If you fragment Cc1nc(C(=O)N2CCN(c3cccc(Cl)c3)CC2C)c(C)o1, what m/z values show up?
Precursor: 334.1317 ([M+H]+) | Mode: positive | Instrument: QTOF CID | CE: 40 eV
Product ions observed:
124.040;100.0% "C6H6NO2+"
82.029;16.1% "C4H4NO+"
123.056;14.8% "C6H7N2O+"
167.082;14.3% "C8H11N2O2+"
96.045;3.3% "C5H6NO+"
277.074;2.8% "C14H14ClN2O2+"
CCS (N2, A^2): 181.0
